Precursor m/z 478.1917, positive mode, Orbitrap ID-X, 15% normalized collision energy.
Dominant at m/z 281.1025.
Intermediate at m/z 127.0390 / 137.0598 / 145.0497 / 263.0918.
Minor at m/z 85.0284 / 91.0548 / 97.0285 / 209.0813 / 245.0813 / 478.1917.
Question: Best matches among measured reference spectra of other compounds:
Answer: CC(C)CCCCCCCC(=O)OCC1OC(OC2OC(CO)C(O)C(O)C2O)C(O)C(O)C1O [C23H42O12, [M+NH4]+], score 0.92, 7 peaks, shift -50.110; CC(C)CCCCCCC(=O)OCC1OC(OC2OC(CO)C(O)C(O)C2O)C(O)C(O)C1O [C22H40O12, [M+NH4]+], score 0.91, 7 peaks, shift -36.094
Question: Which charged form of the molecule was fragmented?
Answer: [M+NH4]+
Question: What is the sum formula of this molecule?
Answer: C20H28O12
Question: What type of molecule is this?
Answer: Organooxygen compounds / Carbohydrates and carbohydrate conjugates
Question: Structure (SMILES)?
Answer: O=C(Cc1ccccc1)OCC1OC(OC2OC(CO)C(O)C(O)C2O)C(O)C(O)C1O
